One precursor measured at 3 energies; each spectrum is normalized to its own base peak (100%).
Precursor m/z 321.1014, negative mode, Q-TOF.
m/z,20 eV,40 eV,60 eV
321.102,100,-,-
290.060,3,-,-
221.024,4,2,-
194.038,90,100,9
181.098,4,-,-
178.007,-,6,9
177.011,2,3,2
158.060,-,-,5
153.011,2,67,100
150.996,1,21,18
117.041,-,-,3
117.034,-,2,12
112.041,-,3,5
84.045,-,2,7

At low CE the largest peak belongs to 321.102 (C16H18ClN2O3-); by high CE, 153.011 (C8H6ClO-) is largest.
{"adduct": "[M-H]-", "fragments": "194.038 C10H9ClNO-, 153.011 C8H6ClO-, 150.996 C8H4ClO-, 117.034 C8H5O-", "formula": "C16H19ClN2O3", "smiles": "CNC(=O)CCCC(=O)NC(C)c1cc2cc(Cl)ccc2o1"}
